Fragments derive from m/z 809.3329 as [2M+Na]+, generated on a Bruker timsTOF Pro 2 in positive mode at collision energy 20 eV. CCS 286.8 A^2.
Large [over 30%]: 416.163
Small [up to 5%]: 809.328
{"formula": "C19H27N3O4S", "precursor_ion": "C38H54N6NaO8S2+"}
